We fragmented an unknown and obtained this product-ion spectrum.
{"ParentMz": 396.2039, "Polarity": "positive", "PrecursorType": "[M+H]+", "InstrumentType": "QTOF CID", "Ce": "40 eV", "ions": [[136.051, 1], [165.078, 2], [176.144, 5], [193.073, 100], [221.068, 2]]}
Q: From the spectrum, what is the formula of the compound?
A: C21H25N5O3
Q: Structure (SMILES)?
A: Cn1cnc2c1c(=O)n(CC(=O)N1CCCCC1Cc1ccccc1)c(=O)n2C
